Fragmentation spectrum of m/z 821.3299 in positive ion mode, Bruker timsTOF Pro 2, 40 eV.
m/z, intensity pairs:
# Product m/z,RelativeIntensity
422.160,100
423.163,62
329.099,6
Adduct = [2M+Na]+
Formula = C23H21N5O2
